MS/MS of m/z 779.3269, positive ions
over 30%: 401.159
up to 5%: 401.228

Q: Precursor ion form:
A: [2M+Na]+
Q: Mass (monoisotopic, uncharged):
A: 378.1692
Q: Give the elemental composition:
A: C21H22N4O3
Q: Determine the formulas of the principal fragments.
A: 401.159 C21H22N4NaO3+
Q: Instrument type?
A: Bruker timsTOF Pro 2
Q: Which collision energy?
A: 40 eV
Q: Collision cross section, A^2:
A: 262.4
